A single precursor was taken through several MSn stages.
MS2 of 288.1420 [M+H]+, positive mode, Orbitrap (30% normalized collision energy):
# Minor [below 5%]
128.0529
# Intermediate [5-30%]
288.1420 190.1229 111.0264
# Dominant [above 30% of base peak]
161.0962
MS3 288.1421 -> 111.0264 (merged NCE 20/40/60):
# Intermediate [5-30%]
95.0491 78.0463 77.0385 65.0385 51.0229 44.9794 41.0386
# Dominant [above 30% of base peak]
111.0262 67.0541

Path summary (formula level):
C17H22NOS+ -(C11H15NO)-> C6H7S+
1. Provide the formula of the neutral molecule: C17H21NOS
2. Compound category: Benzenoids > Tetralins
3. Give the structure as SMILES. COc1cccc2c1CCC(NCCc1cccs1)C2
